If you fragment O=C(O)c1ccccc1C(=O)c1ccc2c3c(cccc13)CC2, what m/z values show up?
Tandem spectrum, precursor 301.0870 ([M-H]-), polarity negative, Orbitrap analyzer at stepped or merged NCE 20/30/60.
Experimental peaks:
'301.086','32' '257.096','82' '256.089','11' '255.081','8' '254.073','3'
'229.102','100'
